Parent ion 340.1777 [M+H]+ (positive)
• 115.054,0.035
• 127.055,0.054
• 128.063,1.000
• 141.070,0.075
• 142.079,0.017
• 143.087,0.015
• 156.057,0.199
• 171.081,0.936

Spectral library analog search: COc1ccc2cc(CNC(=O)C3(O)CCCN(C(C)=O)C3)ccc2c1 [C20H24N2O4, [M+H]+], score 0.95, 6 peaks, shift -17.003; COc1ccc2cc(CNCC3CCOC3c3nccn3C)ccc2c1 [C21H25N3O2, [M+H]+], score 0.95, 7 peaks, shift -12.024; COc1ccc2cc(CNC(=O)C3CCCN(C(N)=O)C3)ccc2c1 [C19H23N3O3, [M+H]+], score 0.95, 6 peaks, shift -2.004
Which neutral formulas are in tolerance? C13H24F3N5S (-0.1 ppm), C12H27Cl2N7 (-0.2 ppm), C9H23FN9O2P (+2.3 ppm), C18H21N5O2 (+2.6 ppm), C13H22ClN9 (+5.2 ppm); 33 CHNOPSFCl formulas within 10 ppm
Molecular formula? C18H21N5O2
Structure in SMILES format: COc1ccc2cc(Cn3nnnc3N3CCCOCC3)ccc2c1
Instrument: Bruker timsTOF Pro 2
Collision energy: 60 eV
Collision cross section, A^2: 277.4
